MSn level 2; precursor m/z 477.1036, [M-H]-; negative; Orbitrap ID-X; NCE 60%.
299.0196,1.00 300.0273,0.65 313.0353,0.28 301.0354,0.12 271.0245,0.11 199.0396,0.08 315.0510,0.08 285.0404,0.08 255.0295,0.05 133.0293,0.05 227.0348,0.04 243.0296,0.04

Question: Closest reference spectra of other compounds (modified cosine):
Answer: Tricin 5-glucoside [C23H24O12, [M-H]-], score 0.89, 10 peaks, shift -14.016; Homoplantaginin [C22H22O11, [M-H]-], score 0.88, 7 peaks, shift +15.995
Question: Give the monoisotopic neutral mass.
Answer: 478.1111
Question: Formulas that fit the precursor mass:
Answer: C22H22O12 (-0.5 ppm), C23H17F2N6O2P (-2.1 ppm), C18H21ClF6N2O4 (+3.1 ppm); 219 CHNOPSFCl formulas within 5 ppm
Question: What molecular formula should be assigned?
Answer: C22H22O12
Question: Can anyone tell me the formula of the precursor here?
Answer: C22H21O12-
Question: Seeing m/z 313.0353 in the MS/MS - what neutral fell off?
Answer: C6H12O5
Question: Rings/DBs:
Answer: 12
Question: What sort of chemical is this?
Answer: Flavonoids
Question: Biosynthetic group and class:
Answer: Shikimates and Phenylpropanoids > Flavonoids > Flavones
Question: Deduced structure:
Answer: COc1c(OC2OC(CO)C(O)C(O)C2O)cc2oc(-c3ccc(O)c(O)c3)cc(=O)c2c1O
Question: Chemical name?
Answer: Nepitrin
